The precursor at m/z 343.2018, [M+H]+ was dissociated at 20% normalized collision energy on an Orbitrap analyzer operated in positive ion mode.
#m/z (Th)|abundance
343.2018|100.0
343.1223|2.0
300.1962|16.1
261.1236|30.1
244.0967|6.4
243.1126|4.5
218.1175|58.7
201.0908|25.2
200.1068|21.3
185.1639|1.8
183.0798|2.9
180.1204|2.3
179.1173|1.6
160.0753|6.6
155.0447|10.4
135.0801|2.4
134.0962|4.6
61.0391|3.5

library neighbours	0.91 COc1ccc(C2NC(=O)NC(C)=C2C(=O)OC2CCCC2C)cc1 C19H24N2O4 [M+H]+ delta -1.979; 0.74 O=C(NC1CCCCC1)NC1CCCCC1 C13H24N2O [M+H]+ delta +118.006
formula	C20H26N2O3
groups	ester; urea; benzene ring
smiles	N1C(=O)NC(c2ccc(CC)cc2)C(C(=O)OC2CCCCC2)=C1C
